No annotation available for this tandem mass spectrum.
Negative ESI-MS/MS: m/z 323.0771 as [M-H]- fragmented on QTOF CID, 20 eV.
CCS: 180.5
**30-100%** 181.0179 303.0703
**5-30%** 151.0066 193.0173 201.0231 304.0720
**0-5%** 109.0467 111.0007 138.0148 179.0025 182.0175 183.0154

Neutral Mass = 324.0841
Precursor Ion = C16H14ClF2N2O-
Fragments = 303.0703 C16H13ClFN2O-, 201.0231 C8H7ClFN2O-, 193.0173 C9H6ClN2O-, 181.0179 C8H6ClN2O-, 151.0066 C7H4ClN2-
Formula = C16H15ClF2N2O
Rdbe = 9
Smiles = O=C(CNc1ccc(Cl)cc1F)NCCc1ccc(F)cc1
Name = 2-[(4-chloro-2-fluorophenyl)amino]-N-[2-(4-fluorophenyl)ethyl]acetamide
